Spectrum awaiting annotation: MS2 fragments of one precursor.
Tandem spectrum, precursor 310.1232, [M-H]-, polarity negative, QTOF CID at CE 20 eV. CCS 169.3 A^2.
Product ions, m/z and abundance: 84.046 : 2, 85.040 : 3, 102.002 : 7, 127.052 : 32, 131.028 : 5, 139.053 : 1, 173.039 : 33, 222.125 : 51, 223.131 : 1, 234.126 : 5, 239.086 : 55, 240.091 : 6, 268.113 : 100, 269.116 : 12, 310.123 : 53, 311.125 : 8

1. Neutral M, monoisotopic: 311.1304
2. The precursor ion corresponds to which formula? C14H20N3O3S-
3. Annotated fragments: 268.113 C12H18N3O2S-, 239.086 C11H15N2O2S-, 222.125 C11H16N3O2-
4. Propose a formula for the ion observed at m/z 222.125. C11H16N3O2-
5. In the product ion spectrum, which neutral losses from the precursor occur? C2H2O (ketene) to 268.113
6. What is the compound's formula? C14H21N3O3S
7. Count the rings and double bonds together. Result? 6
8. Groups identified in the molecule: amide; thioether
9. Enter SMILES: CC(=O)N1CSCC1C(=O)NC(C)(C)c1c(C)noc1C
